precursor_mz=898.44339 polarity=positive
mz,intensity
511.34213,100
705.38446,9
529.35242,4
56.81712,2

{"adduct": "[M+NH4]+", "formula": "C44H64O18", "fragments": "705.38446 C38H57O12+; 529.35242 C32H49O6+; 511.34213 C32H47O5+", "class": "Lipids and lipid-like molecules > Prenol lipids > Terpene glycosides", "np_class": "Terpenoids > Triterpenoids > Oleanane triterpenoids", "groups": "carboxylic acid; ester; ketone; alcohol; glycoside", "smiles": "CC(=O)OC1CC(C)(C(=O)O)CC2C3=CC(=O)C4C5(C)CCC(OC6OC(C(=O)O)C(O)C(O)C6OC6OC(C(=O)O)C(O)C(O)C6O)C(C)(C)C5CCC4(C)C3(C)CCC12C", "name": "22-Acetoxyglycyrrhizin", "reported_from": "Glycyrrhiza inflata, Glycyrrhiza uralensis, Glycyrrhiza glabra", "instrument": "Orbitrap ID-X", "collision_energy": "NCE 15%"}
